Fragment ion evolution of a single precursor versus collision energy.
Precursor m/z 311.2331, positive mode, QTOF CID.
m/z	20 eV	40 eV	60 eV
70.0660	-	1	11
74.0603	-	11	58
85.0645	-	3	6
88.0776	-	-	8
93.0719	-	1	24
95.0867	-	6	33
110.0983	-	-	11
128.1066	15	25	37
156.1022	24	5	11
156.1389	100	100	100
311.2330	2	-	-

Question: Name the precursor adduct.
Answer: [M+H]+
Question: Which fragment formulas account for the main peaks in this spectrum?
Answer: 156.1389 C9H18NO+; 156.1022 C8H14NO2+; 128.1066 C7H14NO+; 110.0983 C7H12N+; 95.0867 C7H11+; 93.0719 C7H9+; 74.0603 C3H8NO+; 70.0660 C4H8N+
Question: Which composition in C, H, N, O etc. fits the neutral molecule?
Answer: C17H30N2O3
Question: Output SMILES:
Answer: N(C(=O)C(C)(C)C)C(C)C(=O)N1CCOCC(C2CCC2)C1
